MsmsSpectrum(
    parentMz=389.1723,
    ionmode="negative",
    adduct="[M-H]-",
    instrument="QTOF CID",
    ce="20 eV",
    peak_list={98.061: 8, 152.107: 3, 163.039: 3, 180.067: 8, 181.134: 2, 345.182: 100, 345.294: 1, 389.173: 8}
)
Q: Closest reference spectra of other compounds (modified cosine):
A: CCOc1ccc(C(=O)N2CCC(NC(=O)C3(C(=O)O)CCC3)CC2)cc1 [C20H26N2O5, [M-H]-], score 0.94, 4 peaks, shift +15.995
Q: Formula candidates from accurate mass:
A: C20H26N2O6 (+1.3 ppm), C23H25F3O2 (-2.8 ppm), C29H23F (+3.1 ppm); 102 CHNOPSFCl formulas within 10 ppm
Q: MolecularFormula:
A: C20H26N2O6
Q: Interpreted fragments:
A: 345.182 C19H25N2O4-, 180.067 C9H10NO3-, 98.061 C5H8NO-
Q: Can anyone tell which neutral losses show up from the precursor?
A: CO2 (carbon dioxide) to 345.182
Q: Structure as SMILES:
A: COc1ccc(C(=O)N2CCC(NC(=O)C3(C(=O)O)CCC3)CC2)c(OC)c1
